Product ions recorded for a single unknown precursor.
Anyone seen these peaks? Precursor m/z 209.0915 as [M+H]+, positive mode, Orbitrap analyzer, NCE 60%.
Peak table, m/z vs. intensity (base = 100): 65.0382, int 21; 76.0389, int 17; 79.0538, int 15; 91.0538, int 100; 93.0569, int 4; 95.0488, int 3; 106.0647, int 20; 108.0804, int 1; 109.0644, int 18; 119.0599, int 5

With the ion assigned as [M+H]+, the free molecule has mass 209.0915 - 1.0073 = 208.0842.
Mass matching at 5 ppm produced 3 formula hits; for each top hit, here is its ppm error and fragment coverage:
C5H13ClN6O +1.4 ppm, 0%
C8H14F2N2S -1.7 ppm, 20%
C10H12N2O3 -2.7 ppm, 100%
m/z 76.0389 cannot arise from C8H14F2N2S, but from C10H12N2O3 it is readily C2H6NO2+.
Most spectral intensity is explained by C10H12N2O3; it sits at -2.7 ppm with RDBE 6.
How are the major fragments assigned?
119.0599 C7H7N2+, loss of C3H6O3
106.0647 C7H8N+, loss of C3H5NO3
93.0569 C6H7N+, loss of C4H6NO3
91.0538 C7H7+, loss of C3H6N2O3
79.0538 C6H7+, loss of C4H6N2O3
76.0389 C2H6NO2+, loss of C8H7NO
The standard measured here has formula C10H12N2O3 and structure Cc1cccc(NC(=O)NCC(=O)O)c1.
